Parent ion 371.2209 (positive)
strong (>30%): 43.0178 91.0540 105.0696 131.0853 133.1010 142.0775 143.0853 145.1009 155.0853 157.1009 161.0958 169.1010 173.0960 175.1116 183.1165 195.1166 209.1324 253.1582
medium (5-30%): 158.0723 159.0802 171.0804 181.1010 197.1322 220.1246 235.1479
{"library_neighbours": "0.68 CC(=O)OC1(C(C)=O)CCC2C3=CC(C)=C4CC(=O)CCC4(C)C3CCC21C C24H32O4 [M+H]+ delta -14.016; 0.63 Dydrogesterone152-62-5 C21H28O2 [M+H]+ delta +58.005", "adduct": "[M+H]+", "candidate_formulas": "C13H28F2N6O4 (-1.0 ppm), C23H30O4 (-2.1 ppm), C17H35ClO6 (+3.8 ppm), C16H30N6O2S (-4.0 ppm); 25 CHNOPSFCl formulas within 5 ppm", "formula": "C23H30O4", "precursor_ion": "C23H31O4+", "fragments": "253.1582 C18H21O+; 195.1166 C15H15+; 173.0960 C12H13O+; 133.1010 C10H13+; 43.0178 C2H3O+", "class": "Pregnane steroids", "smiles": "C12(C)CCC3C4CCC(=O)C=C4C(C)=CC3C1CCC2(OC(C)=O)C(C)=O", "name": "Nomegestrol acetate", "instrument": "Orbitrap ID-X", "collision_energy": "NCE 60"}
